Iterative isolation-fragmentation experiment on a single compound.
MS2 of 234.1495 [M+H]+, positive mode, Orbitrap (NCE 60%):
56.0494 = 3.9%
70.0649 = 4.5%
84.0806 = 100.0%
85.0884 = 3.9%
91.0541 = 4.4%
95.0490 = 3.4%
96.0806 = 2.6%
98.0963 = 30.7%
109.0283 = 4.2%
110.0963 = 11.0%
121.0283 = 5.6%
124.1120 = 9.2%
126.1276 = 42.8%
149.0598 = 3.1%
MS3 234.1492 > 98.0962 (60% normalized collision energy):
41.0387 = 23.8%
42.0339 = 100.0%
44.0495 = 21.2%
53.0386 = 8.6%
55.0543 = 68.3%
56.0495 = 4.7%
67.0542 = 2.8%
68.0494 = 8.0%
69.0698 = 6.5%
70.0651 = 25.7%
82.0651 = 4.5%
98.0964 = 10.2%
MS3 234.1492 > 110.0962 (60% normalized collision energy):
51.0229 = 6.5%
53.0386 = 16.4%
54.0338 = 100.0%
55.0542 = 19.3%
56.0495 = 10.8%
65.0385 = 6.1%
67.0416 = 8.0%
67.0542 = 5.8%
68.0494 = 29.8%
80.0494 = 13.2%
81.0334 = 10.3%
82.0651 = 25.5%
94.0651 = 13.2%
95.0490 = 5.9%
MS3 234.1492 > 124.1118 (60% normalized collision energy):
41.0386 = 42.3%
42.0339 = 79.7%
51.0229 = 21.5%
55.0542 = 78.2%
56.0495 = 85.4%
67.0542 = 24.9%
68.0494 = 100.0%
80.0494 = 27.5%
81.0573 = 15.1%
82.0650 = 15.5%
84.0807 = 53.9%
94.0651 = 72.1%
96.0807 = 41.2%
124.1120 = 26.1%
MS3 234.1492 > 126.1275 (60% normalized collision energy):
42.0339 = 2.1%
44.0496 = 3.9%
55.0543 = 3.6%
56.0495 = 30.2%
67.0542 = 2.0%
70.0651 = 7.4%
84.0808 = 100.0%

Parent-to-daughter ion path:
C14H20NO2+ -(C8H8O2)-> C6H12N+
C14H20NO2+ -(C7H8O2)-> C7H12N+
C14H20NO2+ -(C6H6O2)-> C8H14N+
C14H20NO2+ -(C6H4O2)-> C8H16N+
Best-fit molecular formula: C14H19NO2. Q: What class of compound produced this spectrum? Benzo-1,4-dioxanes. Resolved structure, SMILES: c1ccc2c(c1)OCC(CN1CCCCC1)O2. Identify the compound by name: Piperoxan.
